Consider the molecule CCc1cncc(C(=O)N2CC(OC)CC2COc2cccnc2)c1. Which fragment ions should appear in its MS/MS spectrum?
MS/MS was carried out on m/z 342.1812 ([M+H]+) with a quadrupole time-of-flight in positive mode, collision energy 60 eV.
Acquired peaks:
77.039 19 C6H5+
78.034 8 C5H4N+
79.055 20 C6H7+
80.050 2 C5H6N+
93.070 4
106.066 100 C7H8N+
120.081 15 C8H10N+
132.069 11 C8H8N2+
134.061 40 C8H8NO+
147.093 9 C9H11N2+
215.119 4 C13H15N2O+
247.144 6 C14H19N2O2+
Collision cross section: 188.1
